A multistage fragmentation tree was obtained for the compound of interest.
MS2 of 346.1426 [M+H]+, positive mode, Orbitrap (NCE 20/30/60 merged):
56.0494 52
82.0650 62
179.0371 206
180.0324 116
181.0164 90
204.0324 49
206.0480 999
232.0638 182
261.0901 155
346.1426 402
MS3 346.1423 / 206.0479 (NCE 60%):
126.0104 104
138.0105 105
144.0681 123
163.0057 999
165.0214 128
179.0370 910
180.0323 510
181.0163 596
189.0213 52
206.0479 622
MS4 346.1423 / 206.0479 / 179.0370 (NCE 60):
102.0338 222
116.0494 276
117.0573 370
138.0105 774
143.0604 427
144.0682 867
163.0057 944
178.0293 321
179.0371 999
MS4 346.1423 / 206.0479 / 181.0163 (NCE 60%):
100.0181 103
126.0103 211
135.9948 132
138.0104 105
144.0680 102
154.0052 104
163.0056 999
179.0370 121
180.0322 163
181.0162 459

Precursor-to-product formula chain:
C17H21ClN5O+, minus C7H12N2O gives C10H9ClN3+, minus CHN gives C9H8ClN2+
Formula	C17H20ClN5O
Smiles	c1nc2nc(N3CCN(CC(=O)NC4CC4)CC3)ccc2cc1Cl
